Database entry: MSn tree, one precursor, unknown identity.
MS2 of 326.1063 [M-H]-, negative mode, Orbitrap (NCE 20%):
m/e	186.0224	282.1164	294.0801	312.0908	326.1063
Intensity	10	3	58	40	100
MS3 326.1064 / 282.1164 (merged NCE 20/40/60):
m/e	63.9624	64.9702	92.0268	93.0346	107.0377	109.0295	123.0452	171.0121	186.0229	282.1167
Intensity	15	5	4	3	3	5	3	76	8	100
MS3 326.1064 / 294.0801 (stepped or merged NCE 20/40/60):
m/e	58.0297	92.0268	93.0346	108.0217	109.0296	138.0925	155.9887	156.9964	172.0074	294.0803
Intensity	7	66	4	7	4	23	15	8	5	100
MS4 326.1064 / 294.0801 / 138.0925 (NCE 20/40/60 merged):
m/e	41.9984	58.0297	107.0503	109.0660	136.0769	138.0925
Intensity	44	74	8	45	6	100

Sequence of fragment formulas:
C15H20NO5S-, minus CO2 gives C14H20NO3S-
C15H20NO5S-, minus CH4O gives C14H16NO4S-, minus C6H4O3S gives C8H12NO-
- Elemental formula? C15H21NO5S
- Propose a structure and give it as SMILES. C1CN(S(=O)(=O)c2cccc(OC)c2)CCC1CCC(=O)O
